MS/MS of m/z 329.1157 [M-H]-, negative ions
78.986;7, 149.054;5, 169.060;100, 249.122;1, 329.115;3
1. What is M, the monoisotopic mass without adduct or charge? 330.1225
2. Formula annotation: C12H21F3N2O3S
3. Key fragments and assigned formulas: 169.060 C5H8F3N2O-; 149.054 C5H7F2N2O-; 78.986 CH3O2S-
4. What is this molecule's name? 2-[(2-methanesulfonylcyclohexyl)(methyl)amino]-N-(2,2,2-trifluoroethyl)acetamide
5. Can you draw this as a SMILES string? C1CCC(S(C)(=O)=O)C(N(C)CC(=O)NCC(F)(F)F)C1
6. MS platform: Bruker timsTOF Pro 2
7. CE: 20 eV
8. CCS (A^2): 167.2
